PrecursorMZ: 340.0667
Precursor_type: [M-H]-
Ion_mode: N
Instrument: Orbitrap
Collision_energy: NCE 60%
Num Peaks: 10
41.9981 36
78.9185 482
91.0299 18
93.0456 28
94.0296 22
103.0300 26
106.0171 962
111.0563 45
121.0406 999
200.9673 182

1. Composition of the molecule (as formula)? C14H20BrN3O2
2. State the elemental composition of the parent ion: C14H19BrN3O2-
3. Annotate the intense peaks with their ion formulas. 200.9673 C6H6BrN2O-; 121.0406 C6H5N2O-; 78.9185 Br-
4. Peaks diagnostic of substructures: 78.9185 = bromide, 41.9981 = cyanate
5. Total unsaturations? 6
6. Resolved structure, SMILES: c1c(NC(=O)NCC2(C(C)C)CC2)c(Br)cn(C)c1=O
